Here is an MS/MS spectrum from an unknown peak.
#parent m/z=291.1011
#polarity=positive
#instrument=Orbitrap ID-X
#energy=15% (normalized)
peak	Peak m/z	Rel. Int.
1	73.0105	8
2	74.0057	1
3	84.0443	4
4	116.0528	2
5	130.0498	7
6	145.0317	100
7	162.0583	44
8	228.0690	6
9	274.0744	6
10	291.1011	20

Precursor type [M+H]+; M(neutral) = 291.1011 - 1.0073 = 290.0938 Da.
We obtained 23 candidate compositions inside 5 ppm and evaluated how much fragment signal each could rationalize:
C9H12F2N6O3 -0.2 ppm, 94%
C7H14F4N6S +0.5 ppm, 39%
C11H18N2O5S +0.6 ppm, 100%
C9H20F2N2O2S2 +1.4 ppm, 42%
C8H19FN2O6S -3.3 ppm, 31%
Since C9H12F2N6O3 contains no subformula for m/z 73.0105, and C11H18N2O5S yields C3H5S+, the latter is preferred.
Of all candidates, C11H18N2O5S explains the product ions best (+0.6 ppm, RDBE 4).
Product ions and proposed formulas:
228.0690 C10H14NO3S+, loss of CH5NO2
162.0583 C6H12NO2S+, loss of pyroglutamic acid (C5H7NO3)
145.0317 C6H9O2S+, loss of C5H10N2O3
130.0498 C5H8NO3+, loss of C6H11NO2S
73.0105 C3H5S+, loss of C8H14N2O5
Fragments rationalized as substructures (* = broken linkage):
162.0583 *NC(CSCC=C)C(=O)O
145.0317 *C(CSCC=C)C(=O)O
130.0498 *C(=O)CCC(N)C(=O)O
73.0105 *SCC=C
Name: gamma-Glutamyl-S-allylcysteine; Formula: C11H18N2O5S; SMILES: C=CCSCC(NC(=O)CCC(N)C(=O)O)C(=O)O
NP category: Amino acids and Peptides; Small peptides; Dipeptides
